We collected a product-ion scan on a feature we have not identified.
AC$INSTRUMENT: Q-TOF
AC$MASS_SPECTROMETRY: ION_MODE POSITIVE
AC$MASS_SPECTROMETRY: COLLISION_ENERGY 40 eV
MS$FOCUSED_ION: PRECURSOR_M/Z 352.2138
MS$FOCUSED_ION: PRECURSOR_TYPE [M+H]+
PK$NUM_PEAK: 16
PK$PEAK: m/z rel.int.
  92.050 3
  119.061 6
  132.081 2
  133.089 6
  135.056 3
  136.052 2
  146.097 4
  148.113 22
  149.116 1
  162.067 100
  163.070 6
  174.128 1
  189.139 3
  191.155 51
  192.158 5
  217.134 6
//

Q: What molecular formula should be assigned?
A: C20H25N5O
Q: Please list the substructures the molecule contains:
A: aniline nitrogen; urea; benzene ring; piperazine
Q: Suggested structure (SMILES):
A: Cc1cccc(N2CCN(C(=O)Nc3ccc(C4CC4)nn3)CC2)c1C
